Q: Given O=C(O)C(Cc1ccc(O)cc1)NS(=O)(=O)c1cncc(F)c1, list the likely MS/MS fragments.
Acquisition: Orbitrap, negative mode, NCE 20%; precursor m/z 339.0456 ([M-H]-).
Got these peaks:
BIG PEAKS	159.9868	339.0452 [C14H12FN2O5S-]
MID-SIZE PEAKS	163.0395 [C9H7O3-]	174.9977
SMALL PEAKS	96.0251 [C5H3FN-]	107.0498 [C7H7O-]
